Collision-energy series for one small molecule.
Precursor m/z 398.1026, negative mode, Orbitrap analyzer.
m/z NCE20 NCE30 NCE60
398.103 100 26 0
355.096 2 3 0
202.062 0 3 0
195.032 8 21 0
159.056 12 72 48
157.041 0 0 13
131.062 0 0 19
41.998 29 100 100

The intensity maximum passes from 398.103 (C19H17ClN5O3-) at low energy to 41.998 (CNO-) at high energy.
Which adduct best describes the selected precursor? [M-H]-
Write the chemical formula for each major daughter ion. 195.032 C9H8ClN2O-, 159.056 C9H7N2O-, 157.041 C9H5N2O-, 131.062 C8H7N2-, 41.998 CNO-
Formula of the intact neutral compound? C19H18ClN5O3
What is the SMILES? C1Cc2cc(NC(=O)c3cc(N4CCNC4=O)ccc3Cl)ccc2N1C(N)=O
